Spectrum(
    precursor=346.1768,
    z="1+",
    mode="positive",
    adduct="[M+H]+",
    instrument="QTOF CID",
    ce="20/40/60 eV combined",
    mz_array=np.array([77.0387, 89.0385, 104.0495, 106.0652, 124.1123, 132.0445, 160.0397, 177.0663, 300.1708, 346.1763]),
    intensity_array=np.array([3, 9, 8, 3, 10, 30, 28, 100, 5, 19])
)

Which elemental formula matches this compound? C18H23N3O4
Major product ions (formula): 300.1708 C17H22N3O2+; 177.0663 C9H9N2O2+; 160.0397 C9H6NO2+; 132.0445 C8H6NO+; 124.1123 C8H14N+; 104.0495 C7H6N+; 89.0385 C7H5+; 77.0387 C6H5+
Substructures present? carboxylic acid; amide; urea; benzene ring; pyrrolidine
Assigned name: 1-{4-[(carbamoylamino)methyl]benzoyl}-octahydro-1H-indole-2-carboxylic acid
What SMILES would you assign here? NC(=O)NCc1ccc(C(=O)N2C(C(=O)O)CC3CCCCC32)cc1
